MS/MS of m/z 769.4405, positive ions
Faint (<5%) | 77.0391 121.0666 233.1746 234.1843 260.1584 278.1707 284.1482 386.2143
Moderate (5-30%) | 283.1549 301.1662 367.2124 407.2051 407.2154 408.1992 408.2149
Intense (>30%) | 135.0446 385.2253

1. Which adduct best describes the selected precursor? [2M+H]+
2. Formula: C21H28N4O3
3. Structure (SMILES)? CCCCC(=O)N1CCCC(c2n[nH]cc2NC(=O)c2ccc(OC)cc2)C1
4. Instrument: Bruker timsTOF Pro 2
5. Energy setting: 60 eV
6. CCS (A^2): 289.4
